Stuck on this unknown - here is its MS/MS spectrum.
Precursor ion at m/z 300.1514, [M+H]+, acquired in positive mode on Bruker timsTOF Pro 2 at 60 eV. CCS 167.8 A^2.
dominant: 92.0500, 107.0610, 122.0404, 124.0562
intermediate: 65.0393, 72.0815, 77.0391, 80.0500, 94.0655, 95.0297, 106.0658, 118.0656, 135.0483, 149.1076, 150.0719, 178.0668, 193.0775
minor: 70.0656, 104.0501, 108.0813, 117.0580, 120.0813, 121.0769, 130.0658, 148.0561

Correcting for [M+H]+, the parent compound comes out at 300.1514 - 1.0073 = 299.1441 Da.
Elemental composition C17H18FN3O (+2.5 ppm, RDBE 10), picked from 25 formulas within 10 ppm.
Annotated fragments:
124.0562 C7H7FN+, loss of C10H12N2O
122.0404 C7H5FN+, loss of C10H14N2O
94.0655 C6H8N+, loss of C11H11FN2O
92.0500 C6H6N+, loss of C11H13FN2O
80.0500 C5H6N+, loss of C12H13FN2O
77.0391 C6H5+, loss of C11H14FN3O; phenyl
72.0815 C4H10N+, loss of C13H9FN2O
Formula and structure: C17H18FN3O; CN(Cc1ccccn1)C1CCN(c2ccccc2F)C1=O
Stereochemistry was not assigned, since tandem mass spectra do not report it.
